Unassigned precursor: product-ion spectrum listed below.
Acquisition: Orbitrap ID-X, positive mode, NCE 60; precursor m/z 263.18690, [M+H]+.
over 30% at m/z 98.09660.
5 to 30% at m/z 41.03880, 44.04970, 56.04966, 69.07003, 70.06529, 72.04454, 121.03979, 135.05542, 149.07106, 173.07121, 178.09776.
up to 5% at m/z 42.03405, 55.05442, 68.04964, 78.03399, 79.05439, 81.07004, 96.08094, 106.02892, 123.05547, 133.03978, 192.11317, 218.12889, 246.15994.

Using [M+H]+, the arithmetic 263.18690 - 1.0073 gives 262.1796 Da for M.
Got 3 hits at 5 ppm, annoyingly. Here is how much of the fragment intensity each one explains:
C14H22N4O +1.0 ppm, 96%
C14H30S2 +2.8 ppm, 10%
C11H23FN4O2 -3.4 ppm, 70%
The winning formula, C14H22N4O, shows a +1.0 ppm deviation and RDBE 6.
The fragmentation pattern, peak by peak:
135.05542 C7H7N2O+, loss of C7H16N2
121.03979 C6H5N2O+, loss of C8H18N2
98.09660 C6H12N+, loss of C8H11N3O
72.04454 C3H6NO+, loss of C11H17N3
69.07003 C5H9+, loss of C9H14N4O
Substructure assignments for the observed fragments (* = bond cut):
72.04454 *C(=O)N(C)C
The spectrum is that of 6-[3-(2-aminoethyl)pyrrolidin-1-yl]-N,N-dimethylpyridine-3-carboxamide, C14H22N4O, SMILES CN(C)C(=O)c1ccc(N2CCC(CCN)C2)nc1.
